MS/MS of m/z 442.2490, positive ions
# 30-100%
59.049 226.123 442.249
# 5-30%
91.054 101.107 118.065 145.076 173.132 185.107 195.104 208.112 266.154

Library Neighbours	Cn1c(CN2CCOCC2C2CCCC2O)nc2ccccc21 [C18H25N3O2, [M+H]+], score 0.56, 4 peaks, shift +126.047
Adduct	[M+H-H2O]+
Formula	C28H33N3O3
Fragments	226.123 C15H16NO+, 195.104 C14H13N+, 185.107 C12H13N2+, 91.054 C7H7+, 59.049 C3H7O+
Diagnostic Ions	91.054 = benzyl/tropylium
Smiles	COCc1ccc(-c2ccc(N(CC(N)C(C)OC)C(=O)C3CC3c3ccccn3)cc2)cc1
Instrument	Orbitrap ID-X
Collision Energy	NCE 20/45/60 merged
